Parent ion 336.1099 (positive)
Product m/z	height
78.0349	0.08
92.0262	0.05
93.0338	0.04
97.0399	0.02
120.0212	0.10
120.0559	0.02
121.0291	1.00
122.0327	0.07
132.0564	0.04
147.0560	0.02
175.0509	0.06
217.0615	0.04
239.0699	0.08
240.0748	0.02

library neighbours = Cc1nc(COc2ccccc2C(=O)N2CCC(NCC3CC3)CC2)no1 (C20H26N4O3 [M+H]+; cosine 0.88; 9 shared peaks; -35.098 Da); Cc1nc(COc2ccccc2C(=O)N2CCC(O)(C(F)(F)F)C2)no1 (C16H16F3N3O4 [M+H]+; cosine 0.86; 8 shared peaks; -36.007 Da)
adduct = [M+H]+
formula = C17H13N5O3
fragments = 175.0509 C9H7N2O2+; 93.0338 C6H5O+; 78.0349 C5H4N+
groups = benzene ring, pyridine
smiles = Cc1nc(COc2ccccc2-c2nc(-c3ccccn3)no2)no1
instrument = Bruker timsTOF Pro 2
collision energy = 40 eV
ccs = 170.8
